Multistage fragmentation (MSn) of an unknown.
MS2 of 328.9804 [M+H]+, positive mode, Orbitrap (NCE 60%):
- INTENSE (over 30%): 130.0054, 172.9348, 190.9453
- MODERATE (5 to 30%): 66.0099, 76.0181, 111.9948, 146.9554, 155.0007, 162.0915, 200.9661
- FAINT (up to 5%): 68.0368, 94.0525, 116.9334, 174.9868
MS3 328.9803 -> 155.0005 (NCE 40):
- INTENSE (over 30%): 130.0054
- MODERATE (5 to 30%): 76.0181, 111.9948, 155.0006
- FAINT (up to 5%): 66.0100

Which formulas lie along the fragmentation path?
C11H11BrClN4O+ -(C5H7BrN2)-> C6H4ClN2O+
formula	C11H10BrClN4O
smiles	CCn1ncc(Br)c1C(=O)Nc1ccc(Cl)cn1
